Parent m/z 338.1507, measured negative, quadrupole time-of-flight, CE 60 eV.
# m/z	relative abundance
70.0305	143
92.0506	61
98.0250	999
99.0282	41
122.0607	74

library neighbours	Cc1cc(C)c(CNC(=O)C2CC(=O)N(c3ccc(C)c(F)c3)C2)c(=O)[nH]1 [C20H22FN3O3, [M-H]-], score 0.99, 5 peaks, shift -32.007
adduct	[M-H]-
formula	C19H21N3O3
rdbe	11
smiles	Cc1cc(C)c(CNC(=O)C2CC(=O)N(c3ccccc3)C2)c(=O)[nH]1
